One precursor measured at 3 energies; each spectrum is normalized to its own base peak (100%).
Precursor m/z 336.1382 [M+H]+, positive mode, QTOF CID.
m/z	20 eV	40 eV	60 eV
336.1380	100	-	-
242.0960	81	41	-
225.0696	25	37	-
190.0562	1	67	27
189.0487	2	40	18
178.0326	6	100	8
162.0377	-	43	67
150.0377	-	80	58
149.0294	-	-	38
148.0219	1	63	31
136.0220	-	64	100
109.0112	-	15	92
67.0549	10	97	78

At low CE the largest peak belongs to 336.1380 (C16H22N3O3S+); by high CE, 136.0220 (C7H6NS+) is largest.
{"formula": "C16H21N3O3S", "smiles": "C1C=CCC1C(=O)N1CCN(c2ccccc2S(N)(=O)=O)CC1"}
